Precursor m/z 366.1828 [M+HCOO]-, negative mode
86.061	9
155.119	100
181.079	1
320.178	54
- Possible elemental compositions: C17H24FN3O2 (-2.0 ppm), C14H25F2N3O3 (-5.6 ppm), C17H27N3OS (-9.0 ppm); 17 CHNOPSFCl formulas within 10 ppm
- Which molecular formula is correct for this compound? C17H24FN3O2
- What's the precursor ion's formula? C18H25FN3O4-
- What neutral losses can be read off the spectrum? CH2O2 (formic acid from the adduct) to 320.178
- In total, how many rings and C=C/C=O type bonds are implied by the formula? 7
- Deduced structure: CCNC(=O)C1CCCN(C(=O)NC(C)c2cccc(F)c2)C1
- Any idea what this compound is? N3-ethyl-N1-[1-(3-fluorophenyl)ethyl]piperidine-1,3-dicarboxamide
- MS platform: Bruker timsTOF Pro 2
- CE: 20/40/60 eV combined
- CCS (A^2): 187.4
